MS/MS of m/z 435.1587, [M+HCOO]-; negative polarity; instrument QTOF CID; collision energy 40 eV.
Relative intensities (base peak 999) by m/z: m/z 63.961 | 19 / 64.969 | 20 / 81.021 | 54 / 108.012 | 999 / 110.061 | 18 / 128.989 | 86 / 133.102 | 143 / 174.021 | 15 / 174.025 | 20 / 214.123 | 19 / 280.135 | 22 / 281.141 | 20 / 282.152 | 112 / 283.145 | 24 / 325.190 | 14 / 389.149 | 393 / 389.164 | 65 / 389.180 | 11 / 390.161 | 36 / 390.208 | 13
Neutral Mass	390.1613
Precursor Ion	C21H27N2O6S-
Neutral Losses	CH2O2 (formic acid from the adduct) to 389.149
Formula	C20H26N2O4S
Groups	amide; sulfonamide; benzene ring; furan
Name	5-(dimethylsulfamoyl)-N-[(1R)-7-(propan-2-yl)-1,2,3,4-tetrahydronaphthalen-1-yl]furan-3-carboxamide
Smiles	CC(C)c1ccc2c(c1)C(NC(=O)c1coc(S(=O)(=O)N(C)C)c1)CCC2
